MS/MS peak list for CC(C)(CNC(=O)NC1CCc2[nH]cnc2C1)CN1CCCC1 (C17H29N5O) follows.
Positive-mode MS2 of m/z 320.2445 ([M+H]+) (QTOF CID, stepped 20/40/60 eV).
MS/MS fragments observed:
strong (>30%): 320.245 [C17H30N5O+] 183.150 [C10H19N2O+] 164.083 [C8H10N3O+]
medium (5-30%): 157.171 [C9H21N2+] 140.144 [C9H18N+] 138.104 [C7H12N3+] 121.077 [C7H9N2+]
Ion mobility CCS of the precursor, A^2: 179.2
